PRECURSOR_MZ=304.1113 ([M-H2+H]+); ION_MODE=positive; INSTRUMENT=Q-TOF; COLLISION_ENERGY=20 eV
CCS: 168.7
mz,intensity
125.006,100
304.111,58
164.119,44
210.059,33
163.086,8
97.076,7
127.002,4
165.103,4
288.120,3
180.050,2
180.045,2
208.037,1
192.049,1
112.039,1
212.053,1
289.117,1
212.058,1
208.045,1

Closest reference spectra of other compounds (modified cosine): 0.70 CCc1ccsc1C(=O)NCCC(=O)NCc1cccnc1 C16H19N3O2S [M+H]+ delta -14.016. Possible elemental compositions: C15H19N3O2S (-0.4 ppm), C10H22F3N3S2 (-3.4 ppm), C16H20NO3P (+5.2 ppm), C7H15F4N7O2 (-8.7 ppm); 39 CHNOPSFCl formulas within 10 ppm. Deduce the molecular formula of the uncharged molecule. C15H19N3O2S. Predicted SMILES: Cc1cscc1C(=O)NC1CCOC1c1cnn(C)c1C.
